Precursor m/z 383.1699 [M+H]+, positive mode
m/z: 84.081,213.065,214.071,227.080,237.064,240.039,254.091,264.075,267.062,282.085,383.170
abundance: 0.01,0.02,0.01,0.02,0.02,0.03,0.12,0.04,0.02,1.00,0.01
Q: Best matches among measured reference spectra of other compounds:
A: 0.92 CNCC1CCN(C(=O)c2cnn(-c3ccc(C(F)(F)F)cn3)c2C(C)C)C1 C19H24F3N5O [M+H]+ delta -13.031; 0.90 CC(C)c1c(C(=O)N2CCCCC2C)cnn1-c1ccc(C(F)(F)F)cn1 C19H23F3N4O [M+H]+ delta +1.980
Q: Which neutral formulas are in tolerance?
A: C17H26ClF3N2O2 (-2.3 ppm), C18H21F3N4O2 (+2.5 ppm), C13H22ClF3N8 (+4.8 ppm), C17H23FN4O5 (-6.9 ppm), C24H19FN4 (+8.5 ppm); 97 CHNOPSFCl formulas within 10 ppm
Q: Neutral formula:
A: C18H21F3N4O2
Q: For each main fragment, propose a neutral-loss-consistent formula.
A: 282.085 C13H11F3N3O+; 264.075 C13H9F3N3+; 254.091 C12H11F3N3+
Q: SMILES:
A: CC(C)c1c(C(=O)N2CCC(O)CC2)cnn1-c1ccc(C(F)(F)F)cn1
Q: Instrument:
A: Bruker timsTOF Pro 2
Q: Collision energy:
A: 40 eV
Q: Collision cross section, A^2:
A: 190.2
